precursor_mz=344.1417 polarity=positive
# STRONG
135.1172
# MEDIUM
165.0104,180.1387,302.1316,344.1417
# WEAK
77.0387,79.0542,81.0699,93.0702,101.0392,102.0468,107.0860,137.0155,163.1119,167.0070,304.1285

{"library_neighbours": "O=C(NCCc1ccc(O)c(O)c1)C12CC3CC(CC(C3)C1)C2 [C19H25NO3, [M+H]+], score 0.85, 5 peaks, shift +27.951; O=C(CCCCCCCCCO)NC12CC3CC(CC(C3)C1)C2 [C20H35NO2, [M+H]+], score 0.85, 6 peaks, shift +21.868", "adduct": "[M+H-NH3]+", "neutral_mass": "360.1605", "formula": "C20H25ClN2O2", "fragments": "302.1316 C18H21ClNO+; 180.1387 C11H18NO+; 165.0104 C9H6ClO+; 135.1172 C10H15+; 93.0702 C7H9+", "name": "(3R)-3-[(adamantan-1-yl)formamido]-3-(3-chlorophenyl)propanamide", "smiles": "NC(=O)CC(NC(=O)C12CC3CC(CC(C3)C1)C2)c1cccc(Cl)c1", "instrument": "Bruker timsTOF Pro 2", "collision_energy": "20/40/60 eV combined", "ccs": "184.7"}
